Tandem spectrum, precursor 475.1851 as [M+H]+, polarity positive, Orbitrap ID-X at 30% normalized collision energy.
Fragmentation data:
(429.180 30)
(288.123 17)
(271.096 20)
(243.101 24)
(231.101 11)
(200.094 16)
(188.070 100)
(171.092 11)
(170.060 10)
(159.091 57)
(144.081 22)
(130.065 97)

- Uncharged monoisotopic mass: 474.1791
- Ion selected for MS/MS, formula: C27H27N2O6+
- Annotate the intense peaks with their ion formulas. 429.180 C26H25N2O4+, 243.101 C15H15O3+, 188.070 C11H10NO2+, 159.091 C10H11N2+, 130.065 C9H8N+
- Which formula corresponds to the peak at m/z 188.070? C11H10NO2+
- Losses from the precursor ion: CH2O2 (formic acid (or H2O + CO)) to 429.180
- Signature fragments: 159.091 = tryptophan immonium, 130.065 = indolylmethyl (quinolinium)
- Proposed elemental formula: C27H26N2O6
- How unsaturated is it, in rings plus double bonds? 16
- Class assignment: Organic acids and derivatives / Carboxylic acids and derivatives
- Which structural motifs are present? carboxylic acid, amide, benzene ring, indole
- SMILES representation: Cc1cc(OCC(=O)NC(Cc2c[nH]c3ccccc23)C(=O)O)c2c3c(c(=O)oc2c1)CCCC3
- Best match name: EiM07-17269
